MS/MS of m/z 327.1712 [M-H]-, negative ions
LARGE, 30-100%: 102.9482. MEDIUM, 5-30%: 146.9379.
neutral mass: 328.1787
formula: C19H24N2O3
instrument: Orbitrap ID-X
collision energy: NCE 45%
